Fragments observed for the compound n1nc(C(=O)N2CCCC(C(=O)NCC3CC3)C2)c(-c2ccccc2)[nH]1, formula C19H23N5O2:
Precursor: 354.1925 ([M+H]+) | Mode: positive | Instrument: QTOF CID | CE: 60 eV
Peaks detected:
big peaks: 84.081	89.039	91.054	103.054	104.050	116.050	118.066	172.051
mid-size peaks: 112.076	115.054	143.073	146.060
Collision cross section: 190.5
